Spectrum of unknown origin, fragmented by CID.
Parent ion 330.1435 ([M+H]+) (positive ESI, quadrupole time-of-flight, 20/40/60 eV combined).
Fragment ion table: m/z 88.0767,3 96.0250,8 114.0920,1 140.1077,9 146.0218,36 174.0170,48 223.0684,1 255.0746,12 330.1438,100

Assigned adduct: [M+H]+. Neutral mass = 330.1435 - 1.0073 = 329.1362 Da.
Taking C15H18F3N3O2 from the 47 candidates at 10 ppm (+3.4 ppm error, RDBE 7).
What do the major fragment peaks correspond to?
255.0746 C12H10F3N2O+, loss of C3H9NO
174.0170 C7H3F3NO+, loss of C8H16N2O
146.0218 C6H3F3N+, loss of C9H16N2O2
140.1077 C8H14NO+, loss of C7H5F3N2O
Pieces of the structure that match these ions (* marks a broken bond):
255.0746 *C1CCN(C(=O)c2cccnc2C(F)(F)F)CC1*
174.0170 *C(=O)c1cccnc1C(F)(F)F
146.0218 *c1cccnc1C(F)(F)F
140.1077 *CCC1OCCN(C)C1C*
Thus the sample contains 3-{4-methyl-octahydro-2H-pyrido[4,3-b][1,4]oxazine-6-carbonyl}-2-(trifluoromethyl)pyridine (C15H18F3N3O2), drawn as CN1CCOC2CCN(C(=O)c3cccnc3C(F)(F)F)CC21.
